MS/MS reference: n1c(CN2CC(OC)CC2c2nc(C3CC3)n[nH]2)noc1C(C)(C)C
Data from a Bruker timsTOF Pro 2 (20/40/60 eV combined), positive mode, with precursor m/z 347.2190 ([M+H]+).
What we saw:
    347.220 [21%] = C17H27N6O2+
    238.156 [8%] = C12H20N3O2+
    221.141 [100%] = C11H17N4O+
    189.114 [8%] = C10H13N4+
    160.088 [9%] = C9H10N3+
    136.088 [11%] = C7H10N3+
    122.072 [3%] = C6H8N3+
    112.076 [2%] = C6H10NO+
    110.072 [3%] = C5H8N3+
    86.060 [5%] = C4H8NO+
CCS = 188.6
